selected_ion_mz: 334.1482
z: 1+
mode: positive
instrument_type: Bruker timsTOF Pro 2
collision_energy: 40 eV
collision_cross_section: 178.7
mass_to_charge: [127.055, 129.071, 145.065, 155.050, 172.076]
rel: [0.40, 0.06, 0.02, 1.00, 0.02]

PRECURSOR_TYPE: [M+H]+. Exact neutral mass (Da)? 333.1399. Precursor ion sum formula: C18H24NO3S+. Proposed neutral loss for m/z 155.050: C7H17NO2S. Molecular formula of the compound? C18H23NO3S. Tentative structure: CCC(CC)(CNC(=O)c1ccc2ccccc2c1)S(C)(=O)=O.
